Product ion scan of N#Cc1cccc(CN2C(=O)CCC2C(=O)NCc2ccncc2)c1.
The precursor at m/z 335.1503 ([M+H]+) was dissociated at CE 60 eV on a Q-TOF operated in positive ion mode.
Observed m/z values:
INTENSE [> 30 %]: m/z 89.039 [C7H5+], 116.050 [C8H6N+]
MODERATE [5–30 %]: m/z 80.050 [C5H6N+], 93.058 [C6H7N+], 107.061 [C6H7N2+], 133.076 [C8H9N2+]
FAINT [≤ 5 %]: m/z 79.042 [C5H5N+], 92.050 [C6H6N+], 106.066 [C7H8N+], 135.056 [C7H7N2O+], 161.072 [C9H9N2O+]
